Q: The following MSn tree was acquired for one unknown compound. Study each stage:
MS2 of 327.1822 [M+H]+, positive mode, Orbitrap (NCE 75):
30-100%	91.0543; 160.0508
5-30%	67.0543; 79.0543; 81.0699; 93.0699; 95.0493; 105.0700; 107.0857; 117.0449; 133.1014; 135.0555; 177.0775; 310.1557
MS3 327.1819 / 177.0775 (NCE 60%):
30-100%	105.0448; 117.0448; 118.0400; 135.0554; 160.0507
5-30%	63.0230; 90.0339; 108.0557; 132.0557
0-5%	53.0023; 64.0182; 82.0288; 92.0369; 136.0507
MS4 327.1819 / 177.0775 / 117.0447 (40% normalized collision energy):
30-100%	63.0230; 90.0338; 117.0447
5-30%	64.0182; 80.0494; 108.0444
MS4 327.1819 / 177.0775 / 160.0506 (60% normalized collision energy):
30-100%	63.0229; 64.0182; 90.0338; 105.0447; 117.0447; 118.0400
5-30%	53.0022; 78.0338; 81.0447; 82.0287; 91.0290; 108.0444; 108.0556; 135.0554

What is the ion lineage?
C18H23N4O2+, minus C10H14O gives C8H9N4O+, minus CH4N2O gives C7H5N2+
C18H23N4O2+, minus C10H14O gives C8H9N4O+, minus H3N gives C8H6N3O+
formula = C18H22N4O2
smiles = NC(=O)c1cnc2[nH]ccc2c1NC1C2CC3CC1CC(O)(C3)C2
name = Peficitinib
